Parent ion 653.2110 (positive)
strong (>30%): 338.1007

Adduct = [2M+Na]+
Neutral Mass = 315.1107
Formula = C17H17NO5
Fragments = 338.1007 C17H17NNaO5+
Rdbe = 10
Instrument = Bruker timsTOF Pro 2
Collision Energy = 40 eV
Ccs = 261.1
